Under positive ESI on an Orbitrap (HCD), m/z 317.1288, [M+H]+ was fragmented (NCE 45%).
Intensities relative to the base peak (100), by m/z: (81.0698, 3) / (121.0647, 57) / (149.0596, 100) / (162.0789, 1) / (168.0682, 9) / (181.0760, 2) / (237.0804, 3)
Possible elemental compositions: C11H18FN6O2P (+0.7 ppm), C20H16N2O2 (+1.1 ppm), C8H19F2N6O3P (-2.9 ppm); 28 CHNOPSFCl formulas within 5 ppm
Neutral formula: C20H16N2O2
Fragment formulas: 168.0682 C11H8N2+, 149.0596 C9H9O2+, 121.0647 C8H9O+
Can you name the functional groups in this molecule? ester; benzene ring; imidazole
Top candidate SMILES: CC(=O)Oc1ccc(Cn2cnc3cc4ccccc4cc32)cc1
